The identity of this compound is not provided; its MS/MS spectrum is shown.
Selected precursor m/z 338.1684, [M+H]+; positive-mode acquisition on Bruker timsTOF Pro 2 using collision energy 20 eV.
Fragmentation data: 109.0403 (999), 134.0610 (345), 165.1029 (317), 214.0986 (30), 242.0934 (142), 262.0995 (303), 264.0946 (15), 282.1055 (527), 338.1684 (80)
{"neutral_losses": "C4H8 (butene) to 282.1055", "formula": "C17H21F2N3O2", "smiles": "Cc1cccc(OC(F)F)c1NC(=O)c1cc(C)n(C(C)(C)C)n1", "name": "1-tert-butyl-N-[2-(difluoromethoxy)-6-methylphenyl]-5-methyl-1H-pyrazole-3-carboxamide"}
